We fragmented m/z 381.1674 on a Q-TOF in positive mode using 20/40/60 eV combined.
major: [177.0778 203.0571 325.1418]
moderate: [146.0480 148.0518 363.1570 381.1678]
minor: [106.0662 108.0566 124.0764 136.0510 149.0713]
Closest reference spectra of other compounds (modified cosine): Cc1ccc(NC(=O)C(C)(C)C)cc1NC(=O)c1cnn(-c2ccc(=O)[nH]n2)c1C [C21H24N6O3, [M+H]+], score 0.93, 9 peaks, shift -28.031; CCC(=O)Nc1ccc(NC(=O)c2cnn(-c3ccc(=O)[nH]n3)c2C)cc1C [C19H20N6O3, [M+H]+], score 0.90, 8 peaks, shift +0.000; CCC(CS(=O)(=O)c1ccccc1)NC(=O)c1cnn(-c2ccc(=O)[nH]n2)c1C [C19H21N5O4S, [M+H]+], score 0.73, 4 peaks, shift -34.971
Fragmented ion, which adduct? [M+H]+
So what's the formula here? C19H20N6O3
Which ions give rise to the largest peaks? 363.1570 C19H19N6O2+, 325.1418 C16H17N6O2+, 203.0571 C9H7N4O2+, 177.0778 C8H9N4O+, 149.0713 C8H9N2O+
Loss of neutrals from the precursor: H2O (water) to 363.1570
Unsaturation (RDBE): 13
Assigned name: 5-methyl-N-(2-methyl-5-propanamidophenyl)-1-(6-oxo-1,6-dihydropyridazin-3-yl)-1H-pyrazole-4-carboxamide
Q: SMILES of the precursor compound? c1nn(-c2ccc(=O)[nH]n2)c(C)c1C(=O)Nc1cc(NC(=O)CC)ccc1C
